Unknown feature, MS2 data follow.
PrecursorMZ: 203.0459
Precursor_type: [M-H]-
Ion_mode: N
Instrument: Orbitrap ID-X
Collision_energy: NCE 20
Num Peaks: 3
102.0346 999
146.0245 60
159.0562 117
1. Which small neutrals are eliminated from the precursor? CO2 (carbon dioxide) to 159.0562
2. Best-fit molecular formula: C10H8N2O3
3. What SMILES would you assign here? Cn1nc(C(=O)O)c2ccccc2c1=O
